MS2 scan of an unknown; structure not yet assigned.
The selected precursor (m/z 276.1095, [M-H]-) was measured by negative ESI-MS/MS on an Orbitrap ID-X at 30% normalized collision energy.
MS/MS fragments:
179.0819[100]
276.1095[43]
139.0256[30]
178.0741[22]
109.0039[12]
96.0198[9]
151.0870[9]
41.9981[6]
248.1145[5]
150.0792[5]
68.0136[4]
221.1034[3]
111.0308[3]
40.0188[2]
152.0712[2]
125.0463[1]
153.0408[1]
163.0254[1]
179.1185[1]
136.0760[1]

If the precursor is [M-H]-, then M = 276.1095 + 1.0073 = 277.1168 Da.
5 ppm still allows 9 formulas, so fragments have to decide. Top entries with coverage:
C8H19F3N3O2P +0.3 ppm, 60%
C9H19ClF3N3O -0.4 ppm, 11%
C7H16ClN9O +0.5 ppm, 22%
C7H15F4N5O2 +2.1 ppm, 68%
C12H15N5O3 -2.6 ppm, 100%
The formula C12H15N5O3 best accounts for the observed fragments, at -2.6 ppm and RDBE 8.
MS2 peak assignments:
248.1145 C11H14N5O2-, loss of carbon monoxide (CO)
179.0819 C9H11N2O2-, loss of C3H3N3O
151.0870 C8H11N2O-, loss of C4H3N3O2
139.0256 C4H3N4O2-, loss of C8H11NO
109.0039 C4HN2O2-, loss of C8H13N3O
96.0198 C3H2N3O-, loss of C9H12N2O2
41.9981 CNO-, loss of C11H14N4O2; cyanate
Our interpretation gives 2-cyclopentyl-N-[(5-oxo-4,5-dihydro-1H-1,2,4-triazol-3-yl)methyl]-1,3-oxazole-4-carboxamide (C12H15N5O3): n1c(C(=O)NCc2nc(=O)[nH][nH]2)coc1C1CCCC1
